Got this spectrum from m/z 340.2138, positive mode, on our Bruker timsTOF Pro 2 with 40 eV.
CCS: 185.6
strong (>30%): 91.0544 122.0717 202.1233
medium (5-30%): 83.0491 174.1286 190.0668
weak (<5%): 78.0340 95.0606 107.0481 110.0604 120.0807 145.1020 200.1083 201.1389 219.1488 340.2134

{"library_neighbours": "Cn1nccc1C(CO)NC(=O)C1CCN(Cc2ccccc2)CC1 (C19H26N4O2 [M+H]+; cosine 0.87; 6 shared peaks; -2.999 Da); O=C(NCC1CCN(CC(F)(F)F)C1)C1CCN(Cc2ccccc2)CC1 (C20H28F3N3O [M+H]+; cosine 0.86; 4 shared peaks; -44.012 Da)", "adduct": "[M+H]+", "neutral_mass": "339.2059", "formula": "C19H25N5O", "fragments": "202.1233 C13H16NO+; 122.0717 C6H8N3+; 91.0544 C7H7+", "smiles": "CC1CN(Cc2ccccc2)CC1C(=O)NC1(c2nnc[nH]2)CCC1"}
